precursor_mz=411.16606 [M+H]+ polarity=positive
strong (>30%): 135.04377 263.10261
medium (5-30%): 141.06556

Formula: C21H22N4O5
Fragments: 263.10261 C13H15N2O4+, 141.06556 C6H9N2O2+, 135.04377 C8H7O2+
Smiles: O=C(CCCNC(=O)N1CC(=O)Nc2ccccc21)NCc1ccc2c(c1)OCO2
Instrument: Orbitrap ID-X
Collision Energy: NCE 20
